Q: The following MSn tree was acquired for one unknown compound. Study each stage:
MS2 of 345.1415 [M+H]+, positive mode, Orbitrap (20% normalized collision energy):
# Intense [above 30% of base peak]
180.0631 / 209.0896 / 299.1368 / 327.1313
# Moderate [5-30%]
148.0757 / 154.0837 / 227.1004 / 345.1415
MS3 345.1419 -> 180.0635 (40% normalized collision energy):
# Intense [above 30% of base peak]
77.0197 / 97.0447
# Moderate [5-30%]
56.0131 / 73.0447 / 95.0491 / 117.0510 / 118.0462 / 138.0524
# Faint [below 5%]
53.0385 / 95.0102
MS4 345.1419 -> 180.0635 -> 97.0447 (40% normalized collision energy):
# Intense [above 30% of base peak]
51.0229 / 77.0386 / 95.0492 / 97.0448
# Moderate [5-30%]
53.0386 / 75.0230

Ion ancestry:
C16H20F3N2O3+ -(C9H11NO2)-> C7H9F3NO+ -(CH3F2NO)-> C6H6F+
Formula: C16H19F3N2O3
Smiles: O=C(O)C(CNC(=O)N1CCC(C(F)(F)F)CC1)c1ccccc1
